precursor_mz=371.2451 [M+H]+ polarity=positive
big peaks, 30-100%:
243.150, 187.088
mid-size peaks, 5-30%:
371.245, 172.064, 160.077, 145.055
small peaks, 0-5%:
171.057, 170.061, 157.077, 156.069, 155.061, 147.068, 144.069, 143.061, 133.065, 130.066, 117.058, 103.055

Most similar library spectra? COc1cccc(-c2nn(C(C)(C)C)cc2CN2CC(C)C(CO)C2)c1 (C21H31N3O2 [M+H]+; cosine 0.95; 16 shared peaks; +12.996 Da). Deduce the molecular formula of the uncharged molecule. C21H30N4O2. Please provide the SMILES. COc1cccc(-c2nn(C(C)(C)C)cc2CN2CCC(CC(N)=O)C2)c1. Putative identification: 2-(1-{[1-tert-butyl-3-(3-methoxyphenyl)-1H-pyrazol-4-yl]methyl}pyrrolidin-3-yl)acetamide. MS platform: Bruker timsTOF Pro 2. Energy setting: 20/40/60 eV combined. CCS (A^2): 196.6.
